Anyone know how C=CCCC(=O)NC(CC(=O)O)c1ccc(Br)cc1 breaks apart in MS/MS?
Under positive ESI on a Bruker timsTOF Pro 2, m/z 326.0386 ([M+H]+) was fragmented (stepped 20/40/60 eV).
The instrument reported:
mz=77.039 int=49
mz=78.047 int=22
mz=100.076 int=100
mz=102.047 int=26
mz=156.965 int=38
mz=183.976 int=52
mz=184.960 int=100
mz=208.961 int=20
